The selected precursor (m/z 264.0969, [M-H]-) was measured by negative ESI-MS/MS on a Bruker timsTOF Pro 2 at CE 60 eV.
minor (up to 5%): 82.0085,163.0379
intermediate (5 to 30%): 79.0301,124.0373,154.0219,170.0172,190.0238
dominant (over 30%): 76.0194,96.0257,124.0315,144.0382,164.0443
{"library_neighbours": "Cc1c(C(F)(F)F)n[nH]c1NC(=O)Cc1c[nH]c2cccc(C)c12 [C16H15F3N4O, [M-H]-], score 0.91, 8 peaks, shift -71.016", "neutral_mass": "265.1038", "candidate_formulas": "C12H18ClF2NO (-1.2 ppm), C10H14F3N3O2 (+1.4 ppm), C5H15ClF3N7 (+4.6 ppm), C7H16ClN7O2 (-4.6 ppm), C12H15N3O4 (-7.8 ppm); 16 CHNOPSFCl formulas within 10 ppm", "formula": "C10H14F3N3O2", "precursor_ion": "C10H13F3N3O2-", "rdbe": "4", "smiles": "CCC(OC)C(=O)Nc1[nH]nc(C(F)(F)F)c1C", "name": "2-methoxy-N-[4-methyl-3-(trifluoromethyl)-1H-pyrazol-5-yl]butanamide"}
